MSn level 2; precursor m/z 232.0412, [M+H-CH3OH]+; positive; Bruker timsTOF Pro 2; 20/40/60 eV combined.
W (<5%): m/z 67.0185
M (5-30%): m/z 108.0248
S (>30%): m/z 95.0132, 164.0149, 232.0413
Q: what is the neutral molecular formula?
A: C13H10FNO4
Q: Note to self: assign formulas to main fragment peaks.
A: 164.0149 C8H3FNO2+; 108.0248 C6H3FN+; 95.0132 C5H3O2+
Q: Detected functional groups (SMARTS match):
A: ester; amide; methoxy; benzene ring; furan; aryl fluoride
Q: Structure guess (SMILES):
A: COC(=O)c1ccc(F)cc1NC(=O)c1ccoc1
Q: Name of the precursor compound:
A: methyl 4-fluoro-2-(furan-3-amido)benzoate
